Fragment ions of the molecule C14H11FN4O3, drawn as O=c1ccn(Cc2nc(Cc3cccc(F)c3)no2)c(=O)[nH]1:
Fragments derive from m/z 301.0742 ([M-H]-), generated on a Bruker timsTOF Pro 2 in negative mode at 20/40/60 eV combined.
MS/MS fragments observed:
81.022(9), 111.020(100), 123.020(9), 124.028(21), 134.040(5), 192.029(29), 258.068(37), 301.075(8)
CCS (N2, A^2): 174.0
